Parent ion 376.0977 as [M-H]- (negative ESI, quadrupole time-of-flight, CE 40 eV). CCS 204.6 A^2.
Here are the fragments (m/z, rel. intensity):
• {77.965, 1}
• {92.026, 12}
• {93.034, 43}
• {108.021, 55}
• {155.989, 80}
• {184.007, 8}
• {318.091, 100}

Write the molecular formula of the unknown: C17H19N3O5S
Proposed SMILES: Cn1nccc1C1=CCN(S(=O)(=O)c2ccc(OCC(=O)O)cc2)CC1
